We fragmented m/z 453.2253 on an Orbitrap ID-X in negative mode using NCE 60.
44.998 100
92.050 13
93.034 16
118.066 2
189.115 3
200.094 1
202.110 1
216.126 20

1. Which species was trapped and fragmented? [M+HCOO]-
2. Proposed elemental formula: C22H28N6O2
3. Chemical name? 1-(4-{3-METHYL-5-PROPYL-[1,2,4]TRIAZOLO[4,3-A]PYRIMIDIN-7-YL}PIPERAZIN-1-YL)-2-PHENOXYPROPAN-1-ONE
4. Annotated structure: c1cccc(OC(C)C(=O)N2CCN(c3cc(CCC)n4c(C)nnc4n3)CC2)c1
